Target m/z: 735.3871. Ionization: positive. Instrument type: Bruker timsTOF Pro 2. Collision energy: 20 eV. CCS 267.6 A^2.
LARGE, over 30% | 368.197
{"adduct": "[2M+H]+", "formula": "C21H25N3O3", "fragments": "368.197 C21H26N3O3+"}
